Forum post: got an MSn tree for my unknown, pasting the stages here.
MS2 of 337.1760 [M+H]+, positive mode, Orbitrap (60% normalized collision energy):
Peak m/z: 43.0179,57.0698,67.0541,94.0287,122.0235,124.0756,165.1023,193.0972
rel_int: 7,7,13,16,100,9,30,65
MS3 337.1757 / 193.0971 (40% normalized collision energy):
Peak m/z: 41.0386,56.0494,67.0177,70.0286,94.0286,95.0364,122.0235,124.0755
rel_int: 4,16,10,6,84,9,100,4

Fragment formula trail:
C17H25N2O5+, minus C7H12O3 gives C10H13N2O2+
What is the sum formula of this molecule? C17H24N2O5. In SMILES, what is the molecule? C(C)(C)C(NC(=O)c1ccnc(OC2CCOCC2)c1)C(=O)OC.
